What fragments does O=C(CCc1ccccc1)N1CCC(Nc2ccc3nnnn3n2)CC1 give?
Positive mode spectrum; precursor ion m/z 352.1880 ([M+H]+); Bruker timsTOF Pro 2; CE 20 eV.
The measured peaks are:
s over 30%: 84.0812 [C5H10N+],175.0983,217.1465,352.1884 [C18H22N7O+] | m 5 to 30%: 80.0498 [C5H6N+],82.0654 [C5H8N+],83.0610,105.0704 [C8H9+],109.0763 [C6H9N2+],111.0670,121.0764 [C7H9N2+],126.0919 [C7H12NO+],158.0718,163.0993,164.1186,192.1251,216.1396 [C14H18NO+],324.1828 | w up to 5%: 123.0671,133.0652 [C9H9O+]
CCS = 179.9
